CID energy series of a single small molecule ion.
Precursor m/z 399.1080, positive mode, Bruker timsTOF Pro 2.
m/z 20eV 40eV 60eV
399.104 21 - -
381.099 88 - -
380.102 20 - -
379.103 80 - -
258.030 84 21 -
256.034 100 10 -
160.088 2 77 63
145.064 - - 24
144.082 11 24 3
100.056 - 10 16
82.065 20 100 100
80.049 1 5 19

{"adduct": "[M+H]+", "formula": "C18H24BrFN2O2", "smiles": "COc1ccc(Br)cc1C1CCCN1C(=O)CC1CCNCC1F"}
